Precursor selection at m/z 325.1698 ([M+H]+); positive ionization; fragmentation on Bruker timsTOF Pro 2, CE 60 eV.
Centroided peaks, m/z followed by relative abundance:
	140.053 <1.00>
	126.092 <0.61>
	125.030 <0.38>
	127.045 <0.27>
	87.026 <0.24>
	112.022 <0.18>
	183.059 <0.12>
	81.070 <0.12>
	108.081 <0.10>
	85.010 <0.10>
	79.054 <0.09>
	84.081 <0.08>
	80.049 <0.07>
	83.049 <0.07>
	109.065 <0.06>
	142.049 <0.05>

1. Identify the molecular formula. C15H24N4O2S
2. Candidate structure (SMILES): CCc1cnc(CCNC(=O)N2CCCC(CC(N)=O)C2)s1
